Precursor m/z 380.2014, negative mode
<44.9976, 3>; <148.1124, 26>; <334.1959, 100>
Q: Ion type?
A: [M+HCOO]-
Q: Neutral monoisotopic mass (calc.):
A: 335.2031
Q: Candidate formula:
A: C18H29N3OS
Q: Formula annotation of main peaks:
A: 334.1959 C18H28N3OS-
Q: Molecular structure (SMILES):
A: CCCCc1ccc(NC(=S)NCCCN2CCOCC2)cc1
Q: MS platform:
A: Orbitrap ID-X
Q: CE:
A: NCE 15/20/60 merged
